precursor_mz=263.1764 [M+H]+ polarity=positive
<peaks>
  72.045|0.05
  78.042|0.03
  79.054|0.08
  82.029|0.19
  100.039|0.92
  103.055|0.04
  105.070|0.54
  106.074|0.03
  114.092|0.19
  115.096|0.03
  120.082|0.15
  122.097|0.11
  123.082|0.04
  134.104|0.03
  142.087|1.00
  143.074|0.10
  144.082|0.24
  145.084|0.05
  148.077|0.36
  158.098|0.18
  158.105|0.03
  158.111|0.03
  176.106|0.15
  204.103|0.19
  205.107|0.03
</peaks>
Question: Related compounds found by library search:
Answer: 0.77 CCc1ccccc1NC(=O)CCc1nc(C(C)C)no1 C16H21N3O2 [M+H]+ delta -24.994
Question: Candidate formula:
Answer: C15H22N2O2
Question: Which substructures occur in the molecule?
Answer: amide; benzene ring
Question: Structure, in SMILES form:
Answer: CCCNC(=O)CCC(=O)Nc1c(C)cccc1C
Question: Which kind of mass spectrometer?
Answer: Bruker timsTOF Pro 2
Question: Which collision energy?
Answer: 40 eV
